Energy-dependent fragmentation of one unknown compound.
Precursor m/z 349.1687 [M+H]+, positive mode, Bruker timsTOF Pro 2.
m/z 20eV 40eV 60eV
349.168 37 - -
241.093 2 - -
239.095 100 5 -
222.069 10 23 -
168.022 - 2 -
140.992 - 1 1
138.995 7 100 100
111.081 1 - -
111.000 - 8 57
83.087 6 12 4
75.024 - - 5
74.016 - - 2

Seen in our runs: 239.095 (C12H16ClN2O+) tops the low-energy scan, 138.995 (C7H4ClO+) tops the high-energy scan.
FRAGMENTS	239.095 C12H16ClN2O+; 222.069 C12H13ClNO+; 138.995 C7H4ClO+; 111.000 C6H4Cl+; 83.087 C6H11+
FORMULA	C19H25ClN2O2
SMILES	O=C(NC1CCN(C(=O)c2ccccc2Cl)CC1)C1CCCCC1
